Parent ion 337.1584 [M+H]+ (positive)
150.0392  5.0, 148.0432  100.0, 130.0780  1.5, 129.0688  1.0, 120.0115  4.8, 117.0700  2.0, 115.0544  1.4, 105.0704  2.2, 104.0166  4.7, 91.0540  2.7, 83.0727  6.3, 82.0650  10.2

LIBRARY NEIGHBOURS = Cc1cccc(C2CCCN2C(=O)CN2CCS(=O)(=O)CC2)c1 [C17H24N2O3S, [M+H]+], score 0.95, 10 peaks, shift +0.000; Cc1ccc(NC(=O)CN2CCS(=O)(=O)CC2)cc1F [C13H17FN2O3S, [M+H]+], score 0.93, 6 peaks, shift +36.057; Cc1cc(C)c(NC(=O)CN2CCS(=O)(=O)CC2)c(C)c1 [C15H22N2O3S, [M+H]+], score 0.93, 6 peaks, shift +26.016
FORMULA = C17H24N2O3S
FRAGMENTS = 148.0432 C5H10NO2S+, 120.0115 C3H6NO2S+, 104.0166 C3H6NOS+, 83.0727 C5H9N+, 82.0650 C5H8N+
SMILES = CC1(C)CN(C(=O)CN2CCS(=O)(=O)CC2)C1c1ccccc1
INSTRUMENT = Bruker timsTOF Pro 2
COLLISION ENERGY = 60 eV
CCS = 179.4
